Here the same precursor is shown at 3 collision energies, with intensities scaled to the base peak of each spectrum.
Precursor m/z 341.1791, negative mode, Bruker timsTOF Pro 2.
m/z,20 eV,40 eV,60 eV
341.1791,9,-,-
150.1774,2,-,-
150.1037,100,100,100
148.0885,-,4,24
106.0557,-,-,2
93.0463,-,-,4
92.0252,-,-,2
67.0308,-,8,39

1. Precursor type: [M-H]-
2. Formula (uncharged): C19H23FN4O
3. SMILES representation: O=C(NCC1(c2cccc(F)c2)CC1)N1CCCCC1c1cc[nH]n1
